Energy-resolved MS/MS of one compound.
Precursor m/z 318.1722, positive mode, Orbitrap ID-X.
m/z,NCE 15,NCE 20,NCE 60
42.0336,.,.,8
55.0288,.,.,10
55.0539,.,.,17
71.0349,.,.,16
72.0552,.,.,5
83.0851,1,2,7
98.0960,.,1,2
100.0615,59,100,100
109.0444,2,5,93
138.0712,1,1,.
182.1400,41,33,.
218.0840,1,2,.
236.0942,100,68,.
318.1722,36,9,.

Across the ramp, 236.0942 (C10H11FN5O+) is the base peak at the low end and 100.0615 (C2H6N5+) at the high end.
Adduct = [M+H]+
Fragments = 236.0942 C10H11FN5O+; 182.1400 C8H16N5+; 109.0444 C7H6F+; 100.0615 C2H6N5+; 71.0349 CH3N4+; 55.0539 C4H7+
Formula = C16H20FN5O
Smiles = O=C(Cc1ccc(F)cc1)NCc1nnnn1C1CCCCC1
